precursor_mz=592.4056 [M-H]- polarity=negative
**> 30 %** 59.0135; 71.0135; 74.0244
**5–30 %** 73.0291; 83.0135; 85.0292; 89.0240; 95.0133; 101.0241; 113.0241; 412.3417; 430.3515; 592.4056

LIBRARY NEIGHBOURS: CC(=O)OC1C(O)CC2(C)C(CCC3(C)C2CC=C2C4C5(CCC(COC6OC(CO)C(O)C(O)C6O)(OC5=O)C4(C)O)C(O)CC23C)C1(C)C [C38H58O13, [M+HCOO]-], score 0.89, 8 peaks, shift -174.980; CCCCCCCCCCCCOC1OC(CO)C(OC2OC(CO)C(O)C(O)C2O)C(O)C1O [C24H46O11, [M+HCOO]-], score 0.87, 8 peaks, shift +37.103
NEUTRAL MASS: 593.4139
CANDIDATE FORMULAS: C30H59NO10 (-1.7 ppm), C30H55F4N5S (+2.4 ppm), C30H61FN3O3PS (-4.5 ppm); 51 CHNOPSFCl formulas within 5 ppm
FORMULA: C30H59NO10
PRECURSOR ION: C30H58NO10-
FRAGMENTS: 101.0241 C4H5O3-; 89.0240 C3H5O3-; 74.0244 C2H4NO2-; 71.0135 C3H3O2-; 59.0135 C2H3O2-
CLASS: Fatty Acyls / Fatty acyl glycosides
GROUPS: carboxylic acid; alcohol; secondary amine; glycoside; long alkyl chain
SMILES: CC(O)C(CCCCCCCCCCCCCCCCC(O)C(C)NCC(=O)O)OC1OC(CO)C(O)C(O)C1O
INSTRUMENT: Orbitrap ID-X
COLLISION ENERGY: stepped or merged NCE 20/45/60
